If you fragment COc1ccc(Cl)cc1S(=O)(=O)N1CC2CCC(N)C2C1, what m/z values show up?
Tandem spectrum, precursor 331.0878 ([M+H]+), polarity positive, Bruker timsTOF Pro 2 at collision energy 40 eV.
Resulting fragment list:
Mass | Int. | ion
----- | ----- | -----
204.973 | 100 | C7H6ClO3S+
113.015 | 49 | C6H6Cl+
111.000 | 44 | C6H4Cl+
108.081 | 35 | C7H10N+
77.039 | 35 | C6H5+
157.006 | 22 | 
109.089 | 19 | C7H11N+
79.054 | 18 | C6H7+
314.062 | 17 | C14H17ClNO3S+
123.092 | 14 | C7H11N2+
141.011 | 14 | C7H6ClO+
81.071 | 13 | C6H9+
Ion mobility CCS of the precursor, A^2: 175.0
